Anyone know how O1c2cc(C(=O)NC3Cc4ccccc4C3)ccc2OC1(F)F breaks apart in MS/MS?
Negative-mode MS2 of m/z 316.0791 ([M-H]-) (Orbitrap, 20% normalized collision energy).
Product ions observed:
Ion m/z;rel_int;ion
316.078;100;C17H12F2NO3-
250.086;91;C16H12NO2-
200.016;8;C8H4F2NO3-
157.010;3;C7H3F2O2-
134.024;8;C7H4NO2-
41.998;4;CNO-
